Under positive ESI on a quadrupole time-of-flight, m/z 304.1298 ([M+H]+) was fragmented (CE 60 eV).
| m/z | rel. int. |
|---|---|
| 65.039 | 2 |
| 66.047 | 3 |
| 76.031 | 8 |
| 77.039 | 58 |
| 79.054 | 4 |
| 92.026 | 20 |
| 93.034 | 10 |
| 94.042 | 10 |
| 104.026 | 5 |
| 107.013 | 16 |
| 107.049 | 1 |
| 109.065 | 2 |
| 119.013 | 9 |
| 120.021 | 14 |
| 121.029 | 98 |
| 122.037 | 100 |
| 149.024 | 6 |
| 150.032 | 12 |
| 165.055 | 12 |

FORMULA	C15H17N3O4
NAME	N-[(3-cyclopropyl-1,2,4-oxadiazol-5-yl)methyl]-2,3-dimethoxybenzamide
SMILES	COc1cccc(C(=O)NCc2nc(C3CC3)no2)c1OC
